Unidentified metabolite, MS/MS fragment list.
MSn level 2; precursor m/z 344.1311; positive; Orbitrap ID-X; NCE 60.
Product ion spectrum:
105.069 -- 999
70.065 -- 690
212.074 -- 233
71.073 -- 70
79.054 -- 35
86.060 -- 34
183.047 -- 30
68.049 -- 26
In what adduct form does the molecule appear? [M+H]+. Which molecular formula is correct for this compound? C19H21NO3S. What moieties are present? amide; benzene ring; pyrrolidine. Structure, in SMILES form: Cc1cccc(CC(=O)N2CCC(S(=O)(=O)c3ccccc3)C2)c1.
